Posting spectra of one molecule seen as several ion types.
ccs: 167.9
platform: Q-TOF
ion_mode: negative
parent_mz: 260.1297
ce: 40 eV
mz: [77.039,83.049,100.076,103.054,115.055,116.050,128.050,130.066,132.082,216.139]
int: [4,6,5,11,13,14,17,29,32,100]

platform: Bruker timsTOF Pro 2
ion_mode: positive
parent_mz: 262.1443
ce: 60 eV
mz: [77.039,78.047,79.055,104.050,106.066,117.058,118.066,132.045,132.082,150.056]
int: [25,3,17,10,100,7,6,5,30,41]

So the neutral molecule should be 261.1370 from 260.1297 as [M-H]-, 261.1370 from 262.1443 as [M+H]+.
Formula: C15H19NO3
Fragments: from the [M+H]+ precursor, 150.056 C8H8NO2+; 132.082 C9H10N+; 106.066 C7H8N+; 79.055 C6H7+; 77.039 C6H5+
Smiles: CC(C)CC(=O)N1CCCc2c(C(=O)O)cccc21
